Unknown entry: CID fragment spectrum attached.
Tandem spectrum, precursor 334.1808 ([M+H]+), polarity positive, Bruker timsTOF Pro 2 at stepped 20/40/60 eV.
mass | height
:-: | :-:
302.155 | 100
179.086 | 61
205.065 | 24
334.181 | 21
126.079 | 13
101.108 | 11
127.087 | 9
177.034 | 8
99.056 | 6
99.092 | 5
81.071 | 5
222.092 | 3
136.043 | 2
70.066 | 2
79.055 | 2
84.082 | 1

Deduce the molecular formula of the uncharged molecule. C14H27N3O4S
Proposed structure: COC1(C(C)NC(=O)N2CCCN(S(C)(=O)=O)CC2)CCC1
